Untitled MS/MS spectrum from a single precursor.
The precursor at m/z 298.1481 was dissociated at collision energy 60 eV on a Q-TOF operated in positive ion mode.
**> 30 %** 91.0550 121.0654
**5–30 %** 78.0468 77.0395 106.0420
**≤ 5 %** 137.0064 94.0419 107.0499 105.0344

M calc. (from [M+H]+): 298.1481 - 1.0073 = 297.1408 Da
Neutral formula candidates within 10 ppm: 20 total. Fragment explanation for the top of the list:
C10H18F3N5O2 -1.5 ppm, 100%
C13H17F2N5O +2.4 ppm, 100%
C11H22F2N3O2P -3.2 ppm, 100%
C15H23NO3S +3.2 ppm, 100%
C8H20FN7O2S +8.4 ppm, 100%
Both C15H23NO3S and C10H18F3N5O2 account for the product ions equally. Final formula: C15H23NO3S (+3.2 ppm, RDBE 5).
Taking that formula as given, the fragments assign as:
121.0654 C8H9O+, loss of C7H15NO2S
106.0420 C7H6O+, loss of C8H18NO2S
91.0550 C7H7+, loss of C8H17NO3S; benzyl/tropylium
78.0468 C6H6+, loss of C9H18NO3S
77.0395 C6H5+, loss of C9H19NO3S; phenyl
Each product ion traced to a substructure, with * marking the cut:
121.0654 *Cc1cccc(OC)c1
106.0420 *c1cccc(OC)c1
91.0550 *Cc1cccc(*)c1
78.0468 *c1cccc(*)c1
Match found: C15H23NO3S / COc1cccc(CS(=O)C(C)C(=O)NC(C)(C)C)c1
